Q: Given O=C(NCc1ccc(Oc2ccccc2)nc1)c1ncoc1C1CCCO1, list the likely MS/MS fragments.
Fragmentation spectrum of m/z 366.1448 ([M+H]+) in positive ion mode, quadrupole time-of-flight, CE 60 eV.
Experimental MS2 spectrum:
77.039 / 88 C6H5+
104.050 / 72 C7H6N+
108.045 / 44 C6H6NO+
128.057 / 70 C5H8N2O2+
129.068 / 50
154.066 / 42 C11H8N+
156.081 / 97 C11H10N+
184.076 / 100 C12H10NO+
Ion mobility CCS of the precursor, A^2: 195.1
